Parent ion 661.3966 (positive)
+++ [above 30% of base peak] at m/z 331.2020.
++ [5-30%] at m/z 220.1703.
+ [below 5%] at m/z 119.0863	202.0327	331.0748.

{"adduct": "[2M+H]+", "formula": "C19H26N2O3", "smiles": "O=C1CCC(C(=O)N(CCc2ccc(C)cc2)CC2CCCO2)N1", "name": "N-[2-(4-methylphenyl)ethyl]-5-oxo-N-[(oxolan-2-yl)methyl]pyrrolidine-2-carboxamide", "instrument": "Bruker timsTOF Pro 2", "collision_energy": "40 eV", "ccs": "253.4"}
